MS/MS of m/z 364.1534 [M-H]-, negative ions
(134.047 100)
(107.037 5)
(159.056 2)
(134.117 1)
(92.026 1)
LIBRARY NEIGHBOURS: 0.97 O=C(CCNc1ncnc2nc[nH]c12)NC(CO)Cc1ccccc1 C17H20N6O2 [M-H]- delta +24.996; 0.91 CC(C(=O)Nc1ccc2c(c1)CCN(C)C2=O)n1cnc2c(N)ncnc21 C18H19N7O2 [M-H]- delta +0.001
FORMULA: C18H19N7O2
SMILES: CC(=O)N1CCc2c(NC(=O)C(C)n3cnc4c(N)ncnc43)cccc21
INSTRUMENT: Bruker timsTOF Pro 2
COLLISION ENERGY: 40 eV
CCS: 193.4
